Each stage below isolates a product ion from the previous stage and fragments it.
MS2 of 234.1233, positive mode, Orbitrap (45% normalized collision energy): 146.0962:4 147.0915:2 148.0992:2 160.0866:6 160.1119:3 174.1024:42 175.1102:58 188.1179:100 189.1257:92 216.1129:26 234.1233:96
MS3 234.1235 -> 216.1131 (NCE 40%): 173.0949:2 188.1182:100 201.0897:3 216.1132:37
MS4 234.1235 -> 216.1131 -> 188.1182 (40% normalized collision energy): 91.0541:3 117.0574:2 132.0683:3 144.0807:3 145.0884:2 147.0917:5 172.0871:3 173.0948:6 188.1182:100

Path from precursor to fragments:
C12H16N3O2+ -(H2O)-> C12H14N3O+ -(CO)-> C11H14N3+
1. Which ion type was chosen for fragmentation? [M+H]+
2. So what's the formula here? C12H15N3O2
3. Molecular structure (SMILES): c1(C)nc2c(c(C)nn2C)c(C)c1CC(=O)O
